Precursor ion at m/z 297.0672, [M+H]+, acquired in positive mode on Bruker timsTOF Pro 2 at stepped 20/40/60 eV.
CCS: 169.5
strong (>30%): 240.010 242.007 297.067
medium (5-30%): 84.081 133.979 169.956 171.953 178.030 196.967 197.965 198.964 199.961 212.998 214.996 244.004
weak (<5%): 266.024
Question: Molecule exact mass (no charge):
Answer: 296.0596
Question: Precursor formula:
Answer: C13H15Cl2N4+
Question: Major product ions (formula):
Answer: 266.024 C12H10Cl2N3+; 240.010 C10H8Cl2N3+; 196.967 C8H3Cl2N2+; 84.081 C5H10N+
Question: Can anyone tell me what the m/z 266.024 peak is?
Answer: C12H10Cl2N3+
Question: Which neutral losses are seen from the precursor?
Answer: CH5N (methylamine) to 266.024
Question: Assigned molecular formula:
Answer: C13H14Cl2N4
Question: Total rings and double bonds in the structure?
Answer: 8
Question: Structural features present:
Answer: tertiary amine; aniline nitrogen; benzene ring; piperazine; aryl chloride
Question: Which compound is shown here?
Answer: 6,7-dichloro-2-(4-methylpiperazin-1-yl)quinoxaline
Question: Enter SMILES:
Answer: CN1CCN(c2cnc3cc(Cl)c(Cl)cc3n2)CC1
